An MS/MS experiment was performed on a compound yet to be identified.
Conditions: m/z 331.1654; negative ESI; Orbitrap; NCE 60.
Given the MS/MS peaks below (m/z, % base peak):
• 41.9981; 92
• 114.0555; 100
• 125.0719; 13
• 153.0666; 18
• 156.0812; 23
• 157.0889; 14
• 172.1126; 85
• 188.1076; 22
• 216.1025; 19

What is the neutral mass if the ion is [M-H]-? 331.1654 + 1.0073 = 332.1727 Da.
Mass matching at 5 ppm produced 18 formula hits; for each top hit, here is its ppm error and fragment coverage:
C12H25N6O3P +0.3 ppm, 94%
C11H21FN8O3 +1.8 ppm, 94%
C18H24N2O4 -2.8 ppm, 100%
Formula C18H24N2O4 matches the most product ion signal (-2.8 ppm, 8 rings plus double bonds).
Fragment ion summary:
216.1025 C13H14NO2-, loss of C5H9NO2
188.1076 C12H14NO-, loss of C6H9NO3
172.1126 C12H14N-, loss of C6H9NO4
157.0889 C11H11N-, loss of C7H12NO4
156.0812 C11H10N-, loss of C7H13NO4
153.0666 C7H9N2O2-, loss of C11H14O2
125.0719 C6H9N2O-, loss of C12H14O3
114.0555 C5H8NO2-, loss of C13H15NO2
41.9981 CNO-, loss of C17H23NO3; cyanate
Fragmentation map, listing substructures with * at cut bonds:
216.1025 *C(=O)CNC(=O)c1ccc(C(C)(C)C)cc1
188.1076 *CNC(=O)c1ccc(C(C)(C)C)cc1
125.0719 *NCC(=O)NC(*)C1CC1
114.0555 *NC(C(=O)O)C1CC1
Everything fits CC(C)(C)c1ccc(C(=O)NCC(=O)NC(C(=O)O)C2CC2)cc1, a C18H24N2O4 molecule.
